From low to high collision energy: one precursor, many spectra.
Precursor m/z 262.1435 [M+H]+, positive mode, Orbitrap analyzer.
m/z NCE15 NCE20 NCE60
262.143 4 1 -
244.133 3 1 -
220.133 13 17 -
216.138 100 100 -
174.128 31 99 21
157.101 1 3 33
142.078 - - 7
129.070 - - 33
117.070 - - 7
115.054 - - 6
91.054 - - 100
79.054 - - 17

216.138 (C14H18NO+) is most intense at low collision energy but is overtaken by 91.054 (C7H7+) at high collision energy.
Best-fit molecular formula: C15H19NO3
Identify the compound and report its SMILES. CC(=O)NC1(C(=O)O)CCC(c2ccccc2)CC1
